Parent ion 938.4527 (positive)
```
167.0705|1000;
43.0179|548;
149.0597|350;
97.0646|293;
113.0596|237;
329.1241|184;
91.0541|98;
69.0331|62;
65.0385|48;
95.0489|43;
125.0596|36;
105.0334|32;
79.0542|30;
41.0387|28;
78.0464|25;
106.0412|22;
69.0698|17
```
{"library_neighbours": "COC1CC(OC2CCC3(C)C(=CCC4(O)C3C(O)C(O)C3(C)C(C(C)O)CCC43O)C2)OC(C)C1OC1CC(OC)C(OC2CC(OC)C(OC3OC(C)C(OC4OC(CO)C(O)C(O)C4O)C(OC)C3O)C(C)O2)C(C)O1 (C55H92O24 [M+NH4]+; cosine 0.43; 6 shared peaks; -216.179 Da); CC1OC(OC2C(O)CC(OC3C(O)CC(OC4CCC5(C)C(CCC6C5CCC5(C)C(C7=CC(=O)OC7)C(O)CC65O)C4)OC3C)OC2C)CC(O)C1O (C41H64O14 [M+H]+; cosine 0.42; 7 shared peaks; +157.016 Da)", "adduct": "[M+NH4]+", "formula": "C50H64O16", "diagnostic_ions": "105.0334 = benzoyl", "smiles": "COc1cccc(C)c1C(=O)OC1CC(OC2C(O)CC(OC3CCCC4C3C=CC3CCCCC=CC5C=C(C(=O)O)C(C)CC56OC(=O)C(=C6O)OC(=O)C34C)OC2C)OC(C)C1O", "name": "Deschlorothricin", "instrument": "Orbitrap ID-X, MSn scans merged into one pseudo-MS2", "collision_energy": "NCE 15/20/40/60 merged"}
